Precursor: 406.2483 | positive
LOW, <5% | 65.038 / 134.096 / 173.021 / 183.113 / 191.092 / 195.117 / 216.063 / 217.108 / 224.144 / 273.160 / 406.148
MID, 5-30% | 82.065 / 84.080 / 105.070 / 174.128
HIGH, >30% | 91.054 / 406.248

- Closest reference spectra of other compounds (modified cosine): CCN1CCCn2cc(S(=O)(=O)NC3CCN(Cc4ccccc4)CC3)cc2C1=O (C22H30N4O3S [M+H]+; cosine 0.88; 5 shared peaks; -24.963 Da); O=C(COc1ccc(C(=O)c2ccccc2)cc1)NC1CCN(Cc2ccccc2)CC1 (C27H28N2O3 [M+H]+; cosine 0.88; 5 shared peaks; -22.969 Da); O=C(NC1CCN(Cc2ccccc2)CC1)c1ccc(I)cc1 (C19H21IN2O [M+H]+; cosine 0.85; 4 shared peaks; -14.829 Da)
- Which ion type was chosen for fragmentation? [M+H]+
- Molecular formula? C25H31N3O2
- Formula, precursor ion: C25H32N3O2+
- Annotated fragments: 174.128 C12H16N+, 105.070 C8H9+, 91.054 C7H7+
- Top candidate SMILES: O=C(NC1CCN(Cc2ccccc2)CC1)C1CC(=O)N(CCc2ccccc2)C1
- Name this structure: N-(1-BENZYLPIPERIDIN-4-YL)-5-OXO-1-(2-PHENYLETHYL)PYRROLIDINE-3-CARBOXAMIDE
- Instrument: Orbitrap ID-X
- Which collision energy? stepped or merged NCE 20/45/60
